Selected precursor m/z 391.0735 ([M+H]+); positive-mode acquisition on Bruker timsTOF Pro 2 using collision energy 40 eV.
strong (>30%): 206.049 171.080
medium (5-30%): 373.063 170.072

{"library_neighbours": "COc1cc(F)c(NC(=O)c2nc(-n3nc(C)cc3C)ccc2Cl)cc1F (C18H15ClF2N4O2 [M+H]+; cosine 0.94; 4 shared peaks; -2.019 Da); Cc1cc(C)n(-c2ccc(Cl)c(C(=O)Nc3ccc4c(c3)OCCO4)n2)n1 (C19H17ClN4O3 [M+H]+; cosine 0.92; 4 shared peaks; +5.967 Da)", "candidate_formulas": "C18H16Cl2N4O2 (+3.1 ppm), C15H22Cl2F2O3S (+7.0 ppm), C12H19N6O3PS2 (-9.1 ppm); 217 CHNOPSFCl formulas within 10 ppm", "formula": "C18H16Cl2N4O2", "fragments": "373.063 C18H15Cl2N4O+; 206.049 C10H9ClN3+", "smiles": "COc1ccc(NC(=O)c2nc(-n3nc(C)cc3C)ccc2Cl)cc1Cl"}
